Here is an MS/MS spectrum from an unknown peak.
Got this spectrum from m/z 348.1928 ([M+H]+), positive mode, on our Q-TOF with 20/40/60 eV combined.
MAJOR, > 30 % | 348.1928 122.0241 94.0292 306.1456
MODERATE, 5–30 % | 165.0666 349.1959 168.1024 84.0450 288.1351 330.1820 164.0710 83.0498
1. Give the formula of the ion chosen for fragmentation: C18H26N3O4+
2. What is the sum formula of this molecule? C18H25N3O4
3. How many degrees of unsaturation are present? 8
4. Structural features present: amide, lactam, pyridine
5. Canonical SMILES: CC(C)Oc1cncc(C(=O)NC2CCN(C3CCOCC3)C2=O)c1
